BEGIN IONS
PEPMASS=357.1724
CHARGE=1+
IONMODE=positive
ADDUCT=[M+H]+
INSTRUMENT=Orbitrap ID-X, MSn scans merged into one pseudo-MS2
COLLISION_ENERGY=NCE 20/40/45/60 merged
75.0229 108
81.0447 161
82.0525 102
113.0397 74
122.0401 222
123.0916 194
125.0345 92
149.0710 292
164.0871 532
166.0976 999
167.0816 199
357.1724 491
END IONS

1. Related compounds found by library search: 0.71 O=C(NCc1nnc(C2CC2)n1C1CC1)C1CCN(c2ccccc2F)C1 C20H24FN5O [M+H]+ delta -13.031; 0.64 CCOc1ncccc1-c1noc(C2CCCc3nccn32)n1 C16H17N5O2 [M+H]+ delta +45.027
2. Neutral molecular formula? C19H21FN4O2
3. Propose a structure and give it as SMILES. O=C(NC1CCCN(c2ccccc2F)C1=O)c1cnc2n1CCCC2
